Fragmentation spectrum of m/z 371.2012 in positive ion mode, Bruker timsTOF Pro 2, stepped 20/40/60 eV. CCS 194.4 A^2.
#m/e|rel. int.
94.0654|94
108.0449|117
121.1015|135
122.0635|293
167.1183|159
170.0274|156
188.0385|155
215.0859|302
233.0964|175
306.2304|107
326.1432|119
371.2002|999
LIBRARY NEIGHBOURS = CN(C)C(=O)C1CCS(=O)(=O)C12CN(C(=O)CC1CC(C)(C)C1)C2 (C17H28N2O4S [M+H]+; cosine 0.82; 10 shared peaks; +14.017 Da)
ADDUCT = [M+H]+
NEUTRAL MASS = 370.1926
FORMULA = C18H30N2O4S
FRAGMENTS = 326.1432 C16H24NO4S+, 306.2304 C18H30N2O2+, 188.0385 C7H10NO3S+, 170.0274 C7H8NO2S+, 167.1183 C9H15N2O+, 121.1015 C9H13+, 108.0449 C6H6NO+, 94.0654 C6H8N+
SMILES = CN(C)C(=O)C1CCS(=O)(=O)C12CN(C(=O)CCCC1CCCC1)C2
